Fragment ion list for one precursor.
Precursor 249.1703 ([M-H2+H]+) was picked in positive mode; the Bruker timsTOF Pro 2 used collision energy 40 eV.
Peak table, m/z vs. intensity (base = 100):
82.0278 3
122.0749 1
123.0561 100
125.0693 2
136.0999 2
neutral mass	250.1794
precursor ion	C13H21N4O+
fragments	123.0561 C6H7N2O+
formula	C13H22N4O
groups	amide; secondary amine; pyrrolidine; pyrazole
smiles	CCCN(C(=O)c1cnn(C)c1C)C1CCNC1
